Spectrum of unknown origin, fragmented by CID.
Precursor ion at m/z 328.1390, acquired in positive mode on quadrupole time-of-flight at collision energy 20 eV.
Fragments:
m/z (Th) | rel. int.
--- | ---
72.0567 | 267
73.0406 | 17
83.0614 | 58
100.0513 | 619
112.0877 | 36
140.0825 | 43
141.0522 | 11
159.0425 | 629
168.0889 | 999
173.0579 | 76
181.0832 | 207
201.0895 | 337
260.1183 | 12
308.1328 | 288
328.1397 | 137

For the [M+H]+ case the neutral comes to 328.1390 - 1.0073 = 327.1317 Da.
Accurate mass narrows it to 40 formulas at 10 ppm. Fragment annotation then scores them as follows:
C11H17F4N5O2 -0.3 ppm, 94%
C12H21F3N3O2P -1.9 ppm, 94%
C14H16F3N5O +3.1 ppm, 100%
C10H23FN5O2PS +7.1 ppm, 100%
Candidate C14H16F3N5O preferred (+3.1 ppm, RDBE 8); candidates such as C10H23FN5O2PS achieve the same coverage only with more heteroatom kinds.
Fragment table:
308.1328 C14H16F2N5O+, loss of hydrogen fluoride (FH)
201.0895 C11H12F3+, loss of C3H5N5O
168.0889 C6H10N5O+, loss of C8H7F3
159.0425 C8H6F3+, loss of C6H11N5O
Identified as CC(C)(Cc1ccc(C(F)(F)F)cc1)NC(=O)Cn1cnnn1 (molecular formula C14H16F3N5O).
